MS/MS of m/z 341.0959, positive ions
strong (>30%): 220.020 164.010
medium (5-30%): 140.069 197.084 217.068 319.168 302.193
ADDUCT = [M+H]+
FORMULA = C15H17FN2O4S
SMILES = COCc1c(C(=O)NCC(=O)N(C)OC)sc2cccc(F)c12
INSTRUMENT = Bruker timsTOF Pro 2
COLLISION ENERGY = 20/40/60 eV combined
CCS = 242.8
